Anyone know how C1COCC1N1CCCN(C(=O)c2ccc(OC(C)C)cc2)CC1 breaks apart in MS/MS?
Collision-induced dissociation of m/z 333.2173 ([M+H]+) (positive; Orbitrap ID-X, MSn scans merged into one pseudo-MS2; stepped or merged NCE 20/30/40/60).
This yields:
peak_mz = [65.038, 111.044, 121.028, 121.039, 150.128, 163.075, 220.133, 333.218]
intensity = [51, 15, 100, 18, 4, 46, 3, 38]
label = ["C5H5+", "", "C7H5O2+", "", "C10H16N+", "C10H11O2+", "C13H18NO2+", "C19H29N2O3+"]
